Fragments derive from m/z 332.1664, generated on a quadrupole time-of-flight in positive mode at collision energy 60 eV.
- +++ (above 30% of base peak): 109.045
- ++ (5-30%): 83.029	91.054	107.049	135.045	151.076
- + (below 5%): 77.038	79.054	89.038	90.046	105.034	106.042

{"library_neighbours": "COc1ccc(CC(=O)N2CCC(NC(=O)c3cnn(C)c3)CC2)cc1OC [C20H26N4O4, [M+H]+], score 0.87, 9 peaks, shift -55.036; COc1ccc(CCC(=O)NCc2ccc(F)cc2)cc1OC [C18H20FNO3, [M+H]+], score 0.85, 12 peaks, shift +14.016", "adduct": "[M+H]+", "neutral_mass": "331.1584", "formula": "C19H22FNO3", "diagnostic_ions": "109.045 = fluorobenzyl, 107.049 = hydroxybenzyl, 91.054 = benzyl/tropylium, 77.038 = phenyl", "smiles": "COc1ccc(CCC(=O)N(C)Cc2ccccc2F)cc1OC"}
